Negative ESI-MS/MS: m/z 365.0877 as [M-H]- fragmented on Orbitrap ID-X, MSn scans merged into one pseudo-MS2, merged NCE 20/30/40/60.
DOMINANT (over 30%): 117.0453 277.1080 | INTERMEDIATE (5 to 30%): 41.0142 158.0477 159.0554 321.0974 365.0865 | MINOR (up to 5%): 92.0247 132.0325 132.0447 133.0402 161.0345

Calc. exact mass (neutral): 366.0964. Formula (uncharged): C18H14N4O5. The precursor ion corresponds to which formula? C18H13N4O5-. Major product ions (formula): 321.0974 C17H13N4O3-, 277.1080 C16H13N4O-, 92.0247 C4H2N3-. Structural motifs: carboxylic acid; phenol; aniline nitrogen; benzene ring; pyrimidine. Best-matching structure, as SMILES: O=C(O)c1ccc(Nc2nccc(Nc3ccc(O)c(C(=O)O)c3)n2)cc1.
